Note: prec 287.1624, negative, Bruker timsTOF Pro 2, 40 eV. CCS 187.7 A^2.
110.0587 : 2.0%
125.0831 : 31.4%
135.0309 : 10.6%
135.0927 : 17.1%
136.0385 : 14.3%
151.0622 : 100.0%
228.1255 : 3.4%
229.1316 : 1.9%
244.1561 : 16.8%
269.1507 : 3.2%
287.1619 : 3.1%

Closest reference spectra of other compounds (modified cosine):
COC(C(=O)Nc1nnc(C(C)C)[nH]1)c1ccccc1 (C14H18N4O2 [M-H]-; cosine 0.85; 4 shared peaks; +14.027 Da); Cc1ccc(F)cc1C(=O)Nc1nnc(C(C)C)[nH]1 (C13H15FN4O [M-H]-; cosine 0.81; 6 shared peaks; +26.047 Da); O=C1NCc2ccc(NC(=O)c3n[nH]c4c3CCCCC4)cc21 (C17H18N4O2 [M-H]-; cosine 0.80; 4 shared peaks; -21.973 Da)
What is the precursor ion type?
[M-H]-
Formulas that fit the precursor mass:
C14H20N6O (-0.6 ppm), C16H23F3O (-1.5 ppm), C19H22F2 (+2.5 ppm), C12H25N4O2P (-6.4 ppm), C14H25FN2OS (+8.7 ppm); 15 CHNOPSFCl formulas within 10 ppm
Proposed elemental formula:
C14H20N6O
Which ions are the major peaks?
151.0622 C6H7N4O-; 135.0927 C8H11N2-; 125.0831 C5H9N4-
Putative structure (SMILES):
n1nc(NC(=O)c2n[nH]c3c2CCCCC3)[nH]c1C(C)C
